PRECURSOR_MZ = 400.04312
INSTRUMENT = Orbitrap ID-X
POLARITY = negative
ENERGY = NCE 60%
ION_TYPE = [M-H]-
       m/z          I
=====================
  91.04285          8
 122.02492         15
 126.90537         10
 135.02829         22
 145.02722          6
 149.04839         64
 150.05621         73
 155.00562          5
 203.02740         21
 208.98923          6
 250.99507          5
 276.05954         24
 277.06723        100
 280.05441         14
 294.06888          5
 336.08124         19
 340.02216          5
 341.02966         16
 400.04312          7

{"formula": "C20H16ClNO4S", "smiles": "c1cc(-c2ccc(Cl)cc2)ccc1S(=O)(=O)Nc1ccc(C(=O)OC)cc1"}
